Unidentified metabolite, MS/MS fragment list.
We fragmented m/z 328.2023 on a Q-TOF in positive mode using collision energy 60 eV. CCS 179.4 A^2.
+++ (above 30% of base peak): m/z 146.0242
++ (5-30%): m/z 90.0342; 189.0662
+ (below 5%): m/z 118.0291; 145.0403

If [M+H]+ is correct, the neutral compound is 328.2023 - 1.0073 = 327.1950 Da.
Of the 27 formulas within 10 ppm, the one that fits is C19H25N3O2 (+1.1 ppm, RDBE 9).
Fragment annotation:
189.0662 C10H9N2O2+, loss of C9H17N
145.0403 C8H5N2O+, loss of C11H21NO
Answer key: 2-(decahydroisoquinolin-2-yl)-3-(2-hydroxyethyl)-3,4-dihydroquinazolin-4-one (C19H25N3O2); SMILES O=c1c2ccccc2nc(N2CCC3CCCCC3C2)n1CCO
